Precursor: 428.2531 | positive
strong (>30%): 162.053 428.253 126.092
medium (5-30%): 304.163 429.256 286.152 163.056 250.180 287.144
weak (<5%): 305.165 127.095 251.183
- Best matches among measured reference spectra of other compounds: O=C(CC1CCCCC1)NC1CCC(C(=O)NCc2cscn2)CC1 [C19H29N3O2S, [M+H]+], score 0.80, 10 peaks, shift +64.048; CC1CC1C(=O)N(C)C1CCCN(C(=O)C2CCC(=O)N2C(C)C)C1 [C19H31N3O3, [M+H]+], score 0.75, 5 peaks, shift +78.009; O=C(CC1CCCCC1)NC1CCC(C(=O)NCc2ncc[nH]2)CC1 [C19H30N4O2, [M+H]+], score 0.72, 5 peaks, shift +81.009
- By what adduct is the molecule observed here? [M+H]+
- Molecule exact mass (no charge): 427.2447
- What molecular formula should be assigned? C22H32F3N3O2
- Calculated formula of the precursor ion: C22H33F3N3O2+
- Structure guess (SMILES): Cn1ccc(C(NC(=O)C2CCC(NC(=O)CC3CCCCC3)CC2)C(F)(F)F)c1
- MS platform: Bruker timsTOF Pro 2
- Energy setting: 20 eV
- Collision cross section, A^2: 210.2
